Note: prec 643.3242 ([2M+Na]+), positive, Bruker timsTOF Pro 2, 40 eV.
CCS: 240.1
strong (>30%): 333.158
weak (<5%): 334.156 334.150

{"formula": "C19H22N2O2", "fragments": "333.158 C19H22N2NaO2+"}
